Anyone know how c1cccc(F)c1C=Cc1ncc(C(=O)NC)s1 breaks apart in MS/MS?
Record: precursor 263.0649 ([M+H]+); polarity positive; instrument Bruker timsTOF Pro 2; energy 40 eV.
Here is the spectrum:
(86.006, 4)(C3H4NS+) (101.039, 9)(C8H5+) (121.046, 8)(C8H6F+) (128.050, 24) (133.045, 7) (146.054, 6) (148.056, 10) (165.017, 11) (172.056, 4) (173.064, 4) (186.038, 100) (188.035, 8) (191.020, 22) (204.027, 11)(C11H7FNS+) (206.044, 65)(C11H9FNS+) (208.042, 5)
